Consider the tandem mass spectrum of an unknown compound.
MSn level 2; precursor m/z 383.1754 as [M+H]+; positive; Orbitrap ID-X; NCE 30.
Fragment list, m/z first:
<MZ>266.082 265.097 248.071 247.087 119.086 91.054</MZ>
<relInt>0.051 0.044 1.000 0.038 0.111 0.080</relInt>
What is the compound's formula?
C25H22N2O2
Substructures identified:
amide, benzene ring, pyridine
Propose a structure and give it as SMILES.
CCC(NC(=O)c1c(O)c(-c2ccccc2)nc2ccccc12)c1ccccc1
